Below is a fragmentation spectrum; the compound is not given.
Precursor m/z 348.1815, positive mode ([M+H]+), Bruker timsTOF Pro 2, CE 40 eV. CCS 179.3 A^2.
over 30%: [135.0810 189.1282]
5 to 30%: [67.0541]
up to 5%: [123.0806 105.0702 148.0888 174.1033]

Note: [M+H]+ assumed; M = 348.1815 - 1.0073 = 347.1742 Da.
Mass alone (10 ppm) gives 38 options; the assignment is C19H25NO5, error +2.7 ppm, RDBE 8.
Consistent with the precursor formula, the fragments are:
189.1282 C13H17O+, loss of C6H9NO4
135.0810 C9H11O+, loss of C10H15NO4
67.0541 C5H7+, loss of C14H19NO5
Assign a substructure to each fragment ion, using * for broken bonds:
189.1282 *C1(c2ccc(C)c(OC)c2)CCCC1
67.0541 *C1(*)CCCC1
Identified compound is 4-[1-(3-methoxy-4-methylphenyl)cyclopentanecarbonyl]morpholine-2-carboxylic acid; C19H25NO5; COc1cc(C2(C(=O)N3CCOC(C(=O)O)C3)CCCC2)ccc1C
